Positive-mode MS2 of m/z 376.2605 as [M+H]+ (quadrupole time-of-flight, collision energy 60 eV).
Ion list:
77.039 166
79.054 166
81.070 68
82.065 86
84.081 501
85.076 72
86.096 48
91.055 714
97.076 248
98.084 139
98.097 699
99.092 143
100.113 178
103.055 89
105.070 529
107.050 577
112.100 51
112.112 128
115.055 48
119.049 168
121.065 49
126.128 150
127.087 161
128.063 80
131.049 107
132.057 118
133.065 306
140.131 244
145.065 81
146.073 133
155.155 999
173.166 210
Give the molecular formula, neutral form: C21H33N3O3
Structural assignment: CC1CN(C(=O)NCc2ccccc2OCC2CC2)CCN1CC(C)(C)O
